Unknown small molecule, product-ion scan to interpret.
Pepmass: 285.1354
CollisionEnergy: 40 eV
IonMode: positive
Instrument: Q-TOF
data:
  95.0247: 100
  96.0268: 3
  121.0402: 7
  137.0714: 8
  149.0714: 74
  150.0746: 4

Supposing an [M+H]+ ion, M works out to 285.1354 - 1.0073 = 284.1281 Da.
Taking C15H16N4O2 from the 26 candidates at 10 ppm (+2.8 ppm error, RDBE 10).
Observed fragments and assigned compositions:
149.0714 C8H9N2O+, loss of C7H8N2O
137.0714 C7H9N2O+, loss of C8H8N2O
121.0402 C6H5N2O+, loss of C9H12N2O
95.0247 C4H3N2O+, loss of C11H14N2O
Substructure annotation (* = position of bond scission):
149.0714 *C(=O)c1cnn(C2CCC2)c1
137.0714 *N1CCOc2ncccc21
95.0247 *C(=O)c1cnn(*)c1
What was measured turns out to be O=C(c1cnn(C2CCC2)c1)N1CCOc2ncccc21, i.e. C15H16N4O2.
